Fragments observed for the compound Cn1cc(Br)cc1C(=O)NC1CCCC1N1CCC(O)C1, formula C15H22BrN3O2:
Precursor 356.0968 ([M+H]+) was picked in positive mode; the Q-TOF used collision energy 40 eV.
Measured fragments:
abundant (30-100%)	185.9551
less abundant (5-30%)	159.9759, 202.9815, 269.0286
low abundance (0-5%)	81.0579, 154.1224, 157.9604
Collision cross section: 179.1
